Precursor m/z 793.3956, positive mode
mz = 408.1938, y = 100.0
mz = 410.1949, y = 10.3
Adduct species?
[2M+Na]+
Neutral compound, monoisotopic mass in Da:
385.2035
Neutral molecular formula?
C18H31N3O4S
What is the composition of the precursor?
C36H62N6NaO8S2+
Double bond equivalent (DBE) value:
5
MS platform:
Bruker timsTOF Pro 2
Energy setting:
20 eV
Collision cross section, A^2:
269.7
